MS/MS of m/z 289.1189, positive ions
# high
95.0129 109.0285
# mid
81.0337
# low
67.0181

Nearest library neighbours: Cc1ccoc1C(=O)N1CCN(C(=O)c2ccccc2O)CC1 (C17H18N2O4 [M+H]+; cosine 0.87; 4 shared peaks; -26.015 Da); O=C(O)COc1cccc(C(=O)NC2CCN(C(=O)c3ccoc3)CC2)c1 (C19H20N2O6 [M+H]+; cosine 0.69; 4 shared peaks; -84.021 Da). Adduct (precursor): [M+H]+. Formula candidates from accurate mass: C15H16N2O4 (+2.1 ppm), C10H17ClN6O2 (+5.1 ppm), C9H18F2N2O6 (-5.8 ppm), C9H21ClN2O6 (+9.8 ppm); 38 CHNOPSFCl formulas within 10 ppm. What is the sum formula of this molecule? C15H16N2O4. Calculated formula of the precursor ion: C15H17N2O4+. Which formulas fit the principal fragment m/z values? 109.0285 C6H5O2+, 95.0129 C5H3O2+, 81.0337 C5H5O+, 67.0181 C4H3O+. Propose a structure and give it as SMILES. Cc1ccoc1C(=O)N1CCN(C(=O)c2ccoc2)CC1. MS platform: Bruker timsTOF Pro 2. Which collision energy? 60 eV. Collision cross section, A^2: 165.2.
